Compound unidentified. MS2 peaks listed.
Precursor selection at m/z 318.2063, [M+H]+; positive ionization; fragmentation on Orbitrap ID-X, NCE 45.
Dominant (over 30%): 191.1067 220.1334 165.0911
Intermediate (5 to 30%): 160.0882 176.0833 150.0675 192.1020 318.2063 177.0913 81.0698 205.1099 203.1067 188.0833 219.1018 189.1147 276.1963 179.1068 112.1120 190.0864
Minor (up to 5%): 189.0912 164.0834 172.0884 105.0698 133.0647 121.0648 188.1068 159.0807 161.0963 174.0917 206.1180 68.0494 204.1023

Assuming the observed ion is [M+H]+, M is 318.2063 - 1.0073 = 317.1990 Da.
5 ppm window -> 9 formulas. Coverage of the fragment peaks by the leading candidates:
C19H27NO3 -0.2 ppm, 100%
C14H28ClN5O +2.5 ppm, 47%
C13H28N5O2P +3.0 ppm, 39%
C12H24FN7O2 +4.6 ppm, 66%
m/z 219.1018 fits C19H27NO3 (as C13H15O3+) and rules out C12H24FN7O2.
Preferred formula C19H27NO3 -- -0.2 ppm, RDBE 7, strongest fragment support.
Explaining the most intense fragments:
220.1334 C13H18NO2+, loss of C6H10O
192.1020 C11H14NO2+, loss of C8H14O
191.1067 C12H15O2+, loss of C7H13NO
177.0913 C11H13O2+, loss of C8H15NO
176.0833 C11H12O2+, loss of C8H16NO
165.0911 C10H13O2+, loss of C9H15NO
160.0882 C11H12O+, loss of C8H16NO2
150.0675 C9H10O2+, loss of C10H18NO
81.0698 C6H9+, loss of C13H19NO3
Cleavage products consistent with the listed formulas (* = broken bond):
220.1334 *CC1c2cc(OC)c(OC)cc2CCN1C*
192.1020 *C1c2cc(OC)c(OC)cc2CCN1*
165.0911 *CCc1cc(OC)c(OC)cc1*
150.0675 *Cc1cc(OC)c(OC)cc1*
Name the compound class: Organoheterocyclic compounds > Tetrahydroisoquinolines
The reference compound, COc1cc2c(cc1OC)C1CC(=O)C(CC(C)C)CN1CC2, has the formula C19H27NO3.
